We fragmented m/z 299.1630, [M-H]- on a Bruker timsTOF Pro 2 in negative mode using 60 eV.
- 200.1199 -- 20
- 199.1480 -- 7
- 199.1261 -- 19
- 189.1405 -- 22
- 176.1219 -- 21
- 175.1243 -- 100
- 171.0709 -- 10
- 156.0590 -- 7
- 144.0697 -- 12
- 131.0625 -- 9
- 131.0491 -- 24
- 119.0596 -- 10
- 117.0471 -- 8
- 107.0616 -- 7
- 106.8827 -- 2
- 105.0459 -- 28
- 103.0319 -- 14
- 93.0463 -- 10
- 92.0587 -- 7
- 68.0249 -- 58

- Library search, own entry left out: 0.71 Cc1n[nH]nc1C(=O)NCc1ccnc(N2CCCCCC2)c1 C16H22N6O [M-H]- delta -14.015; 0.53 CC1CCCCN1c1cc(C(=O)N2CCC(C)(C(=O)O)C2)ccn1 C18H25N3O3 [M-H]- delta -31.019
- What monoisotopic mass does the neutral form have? 300.1699
- Possible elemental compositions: C15H20N6O (+1.4 ppm), C15H28N2S2 (+3.0 ppm), C13H25N4O2P (-4.1 ppm), C19H24O3 (-7.6 ppm), C8H25N6O4P (+9.3 ppm); 22 CHNOPSFCl formulas within 10 ppm
- What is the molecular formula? C15H20N6O
- Fragment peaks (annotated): 175.1243 C11H15N2-; 105.0459 C6H5N2-; 68.0249 C2H2N3-
- Top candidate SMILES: C(NC(=O)c1c[nH]nn1)c1ccnc(N2CCCCCC2)c1
